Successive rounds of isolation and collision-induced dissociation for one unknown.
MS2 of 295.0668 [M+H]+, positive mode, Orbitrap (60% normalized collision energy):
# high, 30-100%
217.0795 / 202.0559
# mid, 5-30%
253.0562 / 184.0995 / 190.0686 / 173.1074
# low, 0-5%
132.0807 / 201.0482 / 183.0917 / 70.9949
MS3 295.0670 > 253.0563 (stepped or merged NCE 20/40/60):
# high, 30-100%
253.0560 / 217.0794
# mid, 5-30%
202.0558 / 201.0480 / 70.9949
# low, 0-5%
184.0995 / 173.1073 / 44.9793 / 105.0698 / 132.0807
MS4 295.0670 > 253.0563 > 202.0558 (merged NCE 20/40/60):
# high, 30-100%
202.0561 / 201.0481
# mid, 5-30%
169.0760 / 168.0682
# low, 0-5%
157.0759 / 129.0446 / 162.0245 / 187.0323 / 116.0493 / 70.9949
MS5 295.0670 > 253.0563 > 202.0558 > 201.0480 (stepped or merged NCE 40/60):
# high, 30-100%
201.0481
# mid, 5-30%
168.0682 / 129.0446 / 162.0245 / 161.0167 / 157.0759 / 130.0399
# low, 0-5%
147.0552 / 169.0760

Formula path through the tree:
C14H16ClN2OS+ -(C2H2O)-> C12H14ClN2S+ -(CH4Cl)-> C11H10N2S+ -(H)-> C11H9N2S+
formula	C14H15ClN2OS
name	N-[4-(chloromethyl)-1,3-thiazol-2-yl]-N-(3,4-dimethylphenyl)acetamide
smiles	CC(=O)N(c1ccc(C)c(C)c1)c1nc(CCl)cs1
